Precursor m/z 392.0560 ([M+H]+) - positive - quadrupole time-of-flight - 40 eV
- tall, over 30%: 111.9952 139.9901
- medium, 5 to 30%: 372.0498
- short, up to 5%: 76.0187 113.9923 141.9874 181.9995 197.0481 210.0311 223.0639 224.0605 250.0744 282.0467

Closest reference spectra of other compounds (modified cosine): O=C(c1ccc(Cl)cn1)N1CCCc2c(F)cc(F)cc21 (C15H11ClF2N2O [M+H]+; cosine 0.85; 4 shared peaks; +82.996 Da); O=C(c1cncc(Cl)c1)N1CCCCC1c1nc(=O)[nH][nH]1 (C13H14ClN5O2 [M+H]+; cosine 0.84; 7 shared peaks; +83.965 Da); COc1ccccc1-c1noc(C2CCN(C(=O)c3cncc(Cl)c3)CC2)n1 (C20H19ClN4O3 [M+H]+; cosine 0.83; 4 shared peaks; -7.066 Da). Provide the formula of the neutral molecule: C14H13ClF3N5OS. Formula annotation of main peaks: 372.0498 C14H13ClF2N5OS+; 223.0639 C11H12ClN2O+; 139.9901 C6H3ClNO+; 111.9952 C5H3ClN+. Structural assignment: O=C(c1cncc(Cl)c1)N1CCCN(c2nnc(C(F)(F)F)s2)CC1.
